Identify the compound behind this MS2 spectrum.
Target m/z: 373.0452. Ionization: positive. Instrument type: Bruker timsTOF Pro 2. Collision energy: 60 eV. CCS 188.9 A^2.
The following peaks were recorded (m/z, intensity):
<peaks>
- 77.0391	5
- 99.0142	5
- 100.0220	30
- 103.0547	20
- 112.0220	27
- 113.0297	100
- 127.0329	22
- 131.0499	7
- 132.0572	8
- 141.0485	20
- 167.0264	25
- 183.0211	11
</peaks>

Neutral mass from [M+H]+: 373.0452 - 1.0073 = 372.0379 Da.
Of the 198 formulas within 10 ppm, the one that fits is C15H17ClN2O3S2 (+2.7 ppm, RDBE 8).
Major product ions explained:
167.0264 C9H8ClO+, loss of C6H10N2O2S2
141.0485 C6H9N2S+, loss of C9H9ClO3S
131.0499 C9H7O+, loss of C6H11ClN2O2S2
127.0329 C5H7N2S+, loss of C10H11ClO3S
113.0297 C5H7NS+, loss of C10H11ClNO3S
112.0220 C5H6NS+, loss of C10H12ClNO3S
103.0547 C8H7+, loss of C7H11ClN2O3S2
100.0220 C4H6NS+, loss of C11H12ClNO3S
99.0142 C4H5NS+, loss of C11H13ClNO3S
Annotation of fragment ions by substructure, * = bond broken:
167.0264 *c1cc(Cl)c2c(c1)CC(C)O2
141.0485 *N(C)Cc1scnc1C
131.0499 *c1cc(*)c2c(c1)CC(C)O2
113.0297 *Cc1scnc1C
The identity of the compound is Cc1ncsc1CN(C)S(=O)(=O)c1cc(Cl)c2c(c1)CC(C)O2, formula C15H17ClN2O3S2.
